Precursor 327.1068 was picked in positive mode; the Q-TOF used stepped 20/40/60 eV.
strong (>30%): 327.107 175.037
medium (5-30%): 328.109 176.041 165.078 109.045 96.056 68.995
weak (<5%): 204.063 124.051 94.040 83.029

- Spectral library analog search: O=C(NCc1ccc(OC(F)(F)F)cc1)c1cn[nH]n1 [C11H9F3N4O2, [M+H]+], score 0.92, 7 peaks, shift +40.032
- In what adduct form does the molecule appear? [M+H]+
- Candidate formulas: C14H13F3N4O2 (+1.4 ppm), C11H14F4N4O3 (-2.1 ppm), C12H24ClN2O2PS (+3.3 ppm), C9H19F4N2O4P (-7.2 ppm), C11H22N2O5S2 (+7.7 ppm); 69 CHNOPSFCl formulas within 10 ppm
- Neutral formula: C14H13F3N4O2
- Assign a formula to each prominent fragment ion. 175.037 C8H6F3O+, 165.078 C7H9N4O+, 124.051 C5H6N3O+, 96.056 C4H6N3+, 68.995 CF3+
- RDBE: 9
- Proposed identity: 3-amino-N-methyl-N-{[4-(trifluoromethoxy)phenyl]methyl}pyrazine-2-carboxamide
- Putative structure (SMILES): CN(Cc1ccc(OC(F)(F)F)cc1)C(=O)c1nccnc1N
